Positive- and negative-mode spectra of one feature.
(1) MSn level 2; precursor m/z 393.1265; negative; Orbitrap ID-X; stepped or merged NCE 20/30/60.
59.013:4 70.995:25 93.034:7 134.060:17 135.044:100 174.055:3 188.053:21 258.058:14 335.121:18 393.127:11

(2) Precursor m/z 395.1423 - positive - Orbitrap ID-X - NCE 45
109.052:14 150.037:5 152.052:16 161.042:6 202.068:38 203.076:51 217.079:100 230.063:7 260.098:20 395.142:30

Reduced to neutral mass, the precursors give 394.1338 from 393.1265 as [M-H]-; 394.1350 from 395.1423 as [M+H]+.
1. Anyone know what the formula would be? C22H22N2O3S
2. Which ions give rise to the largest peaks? from the [M+H]+ precursor, 260.098 C14H16N2OS+, 230.063 C13H12NOS+, 217.079 C12H13N2S+, 203.076 C12H13NS+, 202.068 C12H12NS+
3. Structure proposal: CC(=O)c1ccc(OCC(=O)NCc2sc(-c3ccccc3C)nc2C)cc1
